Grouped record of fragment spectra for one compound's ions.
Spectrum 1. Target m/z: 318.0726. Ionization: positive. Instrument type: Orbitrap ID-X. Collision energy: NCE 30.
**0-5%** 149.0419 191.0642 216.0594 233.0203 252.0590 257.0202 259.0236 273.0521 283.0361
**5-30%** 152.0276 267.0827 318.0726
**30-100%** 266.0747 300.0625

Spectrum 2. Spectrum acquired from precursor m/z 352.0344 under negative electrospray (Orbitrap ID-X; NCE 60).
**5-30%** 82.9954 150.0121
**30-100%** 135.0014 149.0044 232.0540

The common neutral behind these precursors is 317.0653 from 318.0726 as [M+H]+; 317.0650 from 352.0344 as [M+Cl]-.
- Which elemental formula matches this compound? C15H15N3OS2
- Fragment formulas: from the [M+Cl]- precursor, 82.9954 C4H3S-
- Annotation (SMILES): OC(CNc1nc2cnccc2s1)(c1cccs1)C1CC1
- What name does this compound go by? 1-cyclopropyl-2-({[1,3]thiazolo[4,5-c]pyridin-2-yl}amino)-1-(thiophen-2-yl)ethan-1-ol
